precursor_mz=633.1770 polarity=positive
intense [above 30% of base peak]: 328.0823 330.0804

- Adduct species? [2M+Na]+
- Neutral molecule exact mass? 305.0931
- What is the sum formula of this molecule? C15H16ClN3O2
- Instrument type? Bruker timsTOF Pro 2
- Collision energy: 20 eV
- CCS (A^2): 241.6
